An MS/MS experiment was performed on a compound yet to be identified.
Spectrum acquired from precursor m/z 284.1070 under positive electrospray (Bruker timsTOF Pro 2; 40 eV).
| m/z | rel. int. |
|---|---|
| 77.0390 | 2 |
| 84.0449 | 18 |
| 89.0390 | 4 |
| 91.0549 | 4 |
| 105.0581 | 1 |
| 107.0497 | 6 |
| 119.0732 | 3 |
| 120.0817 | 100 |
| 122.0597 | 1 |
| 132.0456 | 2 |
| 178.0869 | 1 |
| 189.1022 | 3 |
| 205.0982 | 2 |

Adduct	[M+H]+
Precursor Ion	C12H18N3O3S+
Formula	C12H17N3O3S
Smiles	CNS(=O)(=O)c1ccc(CNC(=O)N2CCC2)cc1
